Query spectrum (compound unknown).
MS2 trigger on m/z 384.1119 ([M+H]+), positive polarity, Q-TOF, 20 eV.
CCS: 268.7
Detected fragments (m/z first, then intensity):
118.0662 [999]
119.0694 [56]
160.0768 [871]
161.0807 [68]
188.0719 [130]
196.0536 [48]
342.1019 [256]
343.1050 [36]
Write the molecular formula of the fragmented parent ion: C20H19ClN3O3+. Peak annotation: 342.1019 C18H17ClN3O2+; 160.0768 C10H10NO+; 118.0662 C8H8N+. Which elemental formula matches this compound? C20H18ClN3O3. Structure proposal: CCOc1ccc(-c2noc(C3Cc4ccccc4N3C(C)=O)n2)cc1Cl. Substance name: 1-[(2S)-2-[3-(3-chloro-4-ethoxyphenyl)-1,2,4-oxadiazol-5-yl]-2,3-dihydro-1H-indol-1-yl]ethan-1-one.
